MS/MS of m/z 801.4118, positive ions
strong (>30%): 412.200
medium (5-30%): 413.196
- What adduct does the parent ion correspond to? [2M+Na]+
- Uncharged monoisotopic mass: 389.2115
- Formula: C21H28FN3O3
- Instrument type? Bruker timsTOF Pro 2
- Which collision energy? 20 eV
- CCS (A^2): 273.4
